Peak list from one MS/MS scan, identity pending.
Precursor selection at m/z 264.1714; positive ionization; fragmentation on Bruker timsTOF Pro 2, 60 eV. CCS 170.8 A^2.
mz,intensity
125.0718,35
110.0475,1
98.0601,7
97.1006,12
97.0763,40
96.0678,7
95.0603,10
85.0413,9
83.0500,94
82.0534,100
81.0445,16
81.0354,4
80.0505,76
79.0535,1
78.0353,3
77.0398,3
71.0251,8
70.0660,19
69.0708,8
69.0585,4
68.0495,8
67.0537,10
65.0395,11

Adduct [M+H]+ -> M = 264.1714 - 1.0073 = 263.1641 Da
With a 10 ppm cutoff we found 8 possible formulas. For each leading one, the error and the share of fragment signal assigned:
C11H22FN3O3 -1.5 ppm, 94%
C14H21N3O2 +2.8 ppm, 100%
C7H18FN9O +8.7 ppm, 100%
Candidate C14H21N3O2 preferred (+2.8 ppm, RDBE 6); candidates such as C7H18FN9O achieve the same coverage only with more heteroatom kinds.
Sub-formulas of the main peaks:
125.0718 C6H9N2O+, loss of C8H13NO
97.1006 C7H13+, loss of C7H9N3O2
97.0763 C5H9N2+, loss of C9H13NO2
83.0500 C5H7O+, loss of C9H15N3O
82.0534 C4H6N2+, loss of C10H16NO2
81.0445 C4H5N2+, loss of C10H17NO2
80.0505 C5H6N+, loss of C9H16N2O2
70.0660 C4H8N+, loss of C10H14N2O2
65.0395 C5H5+, loss of C9H17N3O2
Fragment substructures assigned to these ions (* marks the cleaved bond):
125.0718 *c1nnc(C2(C)CC2)o1
97.1006 *CC1(C)CCCC1
65.0395 *C1(*)CCCC1
ID: CC1(CNC(=O)c2nnc(C3(C)CC3)o2)CCCC1  FORMULA: C14H21N3O2
